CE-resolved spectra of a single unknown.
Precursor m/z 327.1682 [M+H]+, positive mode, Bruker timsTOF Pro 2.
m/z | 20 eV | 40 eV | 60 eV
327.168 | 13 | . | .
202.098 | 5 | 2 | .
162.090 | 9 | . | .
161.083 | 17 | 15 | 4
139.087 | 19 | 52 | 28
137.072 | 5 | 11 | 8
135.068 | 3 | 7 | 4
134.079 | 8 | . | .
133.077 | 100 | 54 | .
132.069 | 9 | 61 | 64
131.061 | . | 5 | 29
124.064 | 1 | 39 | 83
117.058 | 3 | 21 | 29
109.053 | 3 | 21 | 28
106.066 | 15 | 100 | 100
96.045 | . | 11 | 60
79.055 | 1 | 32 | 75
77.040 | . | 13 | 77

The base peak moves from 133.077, C8H9N2+, at the lowest energy to 106.066, C7H8N+, at the highest.
1. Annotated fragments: 139.087 C7H11N2O+; 137.072 C7H9N2O+; 133.077 C8H9N2+; 132.069 C8H8N2+; 131.061 C8H7N2+; 117.058 C8H7N+; 106.066 C7H8N+; 96.045 C5H6NO+
2. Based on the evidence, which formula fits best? C15H18N8O
3. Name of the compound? N,N-dimethyl-3-[(1-{[1,2,3,4]tetrazolo[1,5-b]pyridazin-6-yl}pyrrolidin-3-yl)oxy]pyridin-2-amine
4. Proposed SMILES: C1CN(c2ccc3nnnn3n2)CC1Oc1cccnc1N(C)C
